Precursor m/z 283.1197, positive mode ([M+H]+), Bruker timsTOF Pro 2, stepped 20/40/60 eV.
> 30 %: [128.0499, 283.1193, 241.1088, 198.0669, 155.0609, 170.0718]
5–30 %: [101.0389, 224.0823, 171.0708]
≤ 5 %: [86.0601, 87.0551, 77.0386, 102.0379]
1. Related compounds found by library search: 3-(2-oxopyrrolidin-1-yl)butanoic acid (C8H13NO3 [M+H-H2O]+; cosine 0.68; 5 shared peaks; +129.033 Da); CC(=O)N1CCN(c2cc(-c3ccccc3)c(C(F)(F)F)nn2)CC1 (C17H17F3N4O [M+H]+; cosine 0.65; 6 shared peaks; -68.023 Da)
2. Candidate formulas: C8H14N10S (+0.2 ppm), C12H23FO2S2 (+0.3 ppm), C7H16ClFN8O (+1.6 ppm), C15H14N4O2 (+2.7 ppm), C10H14F4N4O (+7.3 ppm); 26 CHNOPSFCl formulas within 10 ppm
3. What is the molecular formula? C15H14N4O2
4. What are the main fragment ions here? 241.1088 C13H13N4O+, 224.0823 C13H10N3O+, 198.0669 C11H8N3O+, 170.0718 C10H8N3+, 128.0499 C9H6N+
5. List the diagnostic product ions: 77.0386 = phenyl
6. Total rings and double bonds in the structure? 11
7. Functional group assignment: amide; benzene ring; pyridine
8. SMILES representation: CC(=O)NC(C)c1nc(-c2ccc3ccccc3n2)no1
